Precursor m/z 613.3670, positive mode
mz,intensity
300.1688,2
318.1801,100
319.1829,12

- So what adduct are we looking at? [2M+Na]+
- Proposed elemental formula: C15H25N3O3
- Which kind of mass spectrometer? Bruker timsTOF Pro 2
- Which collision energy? 20/40/60 eV combined
- Collision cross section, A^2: 253.4
